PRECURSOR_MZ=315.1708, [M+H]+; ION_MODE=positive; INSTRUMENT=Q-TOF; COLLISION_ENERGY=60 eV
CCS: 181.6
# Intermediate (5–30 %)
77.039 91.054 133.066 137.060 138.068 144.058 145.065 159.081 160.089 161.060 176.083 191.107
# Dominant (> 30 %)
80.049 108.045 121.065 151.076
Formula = C18H22N2O3
Smiles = COc1cc(OC)cc(C2CCN(Cc3ncccc3O)C2)c1
